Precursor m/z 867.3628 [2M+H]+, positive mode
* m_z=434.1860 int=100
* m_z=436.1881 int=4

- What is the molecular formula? C20H27N5O4S
- Which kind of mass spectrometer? Bruker timsTOF Pro 2
- Energy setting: 20 eV
- Collision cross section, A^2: 287.3
